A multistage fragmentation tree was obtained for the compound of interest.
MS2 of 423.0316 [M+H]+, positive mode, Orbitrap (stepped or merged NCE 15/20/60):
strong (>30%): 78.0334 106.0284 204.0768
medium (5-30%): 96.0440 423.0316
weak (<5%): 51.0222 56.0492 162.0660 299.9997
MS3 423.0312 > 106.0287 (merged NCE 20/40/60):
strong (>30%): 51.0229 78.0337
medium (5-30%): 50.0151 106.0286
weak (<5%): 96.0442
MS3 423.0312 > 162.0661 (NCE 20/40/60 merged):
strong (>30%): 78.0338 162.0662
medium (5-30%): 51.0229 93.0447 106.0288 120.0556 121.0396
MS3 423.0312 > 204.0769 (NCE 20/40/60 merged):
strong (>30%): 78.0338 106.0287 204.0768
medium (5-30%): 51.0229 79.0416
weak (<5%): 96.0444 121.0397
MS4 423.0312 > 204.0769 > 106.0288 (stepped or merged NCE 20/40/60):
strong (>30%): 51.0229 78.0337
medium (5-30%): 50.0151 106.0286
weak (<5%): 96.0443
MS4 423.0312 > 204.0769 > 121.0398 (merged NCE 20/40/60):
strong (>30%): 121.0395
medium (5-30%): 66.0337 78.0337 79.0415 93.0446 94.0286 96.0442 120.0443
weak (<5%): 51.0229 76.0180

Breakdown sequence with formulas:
C16H16IN4O2+ -(C10H12IN3O)-> C6H4NO+
C16H16IN4O2+ -(C8H8INO)-> C8H8N3O+
C16H16IN4O2+ -(C6H6IN)-> C10H10N3O2+ -(C4H6N2O)-> C6H4NO+
C16H16IN4O2+ -(C6H6IN)-> C10H10N3O2+ -(C4H5NO)-> C6H5N2O+
- Candidate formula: C16H15IN4O2
- Resolved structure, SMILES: CC(CC(=O)Nc1ccc(I)cc1)=NNC(=O)c1cccnc1
